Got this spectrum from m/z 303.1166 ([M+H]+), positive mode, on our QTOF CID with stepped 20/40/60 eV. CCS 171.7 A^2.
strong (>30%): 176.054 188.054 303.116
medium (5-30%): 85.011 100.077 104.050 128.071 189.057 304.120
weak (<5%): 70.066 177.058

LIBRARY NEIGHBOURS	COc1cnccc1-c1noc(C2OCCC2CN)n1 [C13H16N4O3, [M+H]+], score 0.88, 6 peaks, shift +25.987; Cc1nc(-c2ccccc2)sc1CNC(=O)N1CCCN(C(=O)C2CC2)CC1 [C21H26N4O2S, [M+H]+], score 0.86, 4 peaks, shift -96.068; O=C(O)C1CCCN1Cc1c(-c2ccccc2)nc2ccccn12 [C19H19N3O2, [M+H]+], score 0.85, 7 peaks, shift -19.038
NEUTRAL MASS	302.1089
CANDIDATE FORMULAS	C16H15F5 (-0.2 ppm), C16H18N2O2S (+1.4 ppm), C15H23ClO2S (-4.7 ppm), C10H23ClN2O4S (+8.7 ppm), C9H18F3N4O2P (-8.7 ppm); 49 CHNOPSFCl formulas within 10 ppm
FORMULA	C16H18N2O2S
FRAGMENTS	188.054 C11H10NS+; 176.054 C10H10NS+; 128.071 C6H10NO2+; 100.077 C5H10NO+
DIAGNOSTIC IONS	70.066 = pyrrolinium (proline/pyrrolidine immonium)
SMILES	Cc1nc(-c2ccccc2)sc1CN1CCCC1C(=O)O
